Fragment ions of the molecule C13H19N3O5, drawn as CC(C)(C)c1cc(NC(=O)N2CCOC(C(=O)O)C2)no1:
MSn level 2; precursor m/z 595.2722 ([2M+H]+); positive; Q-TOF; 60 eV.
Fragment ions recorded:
(85.040,7)
(86.061,59)
(130.049,46)
(130.054,9)
(132.066,73)
(167.082,100)
(252.133,6)
(298.140,73)
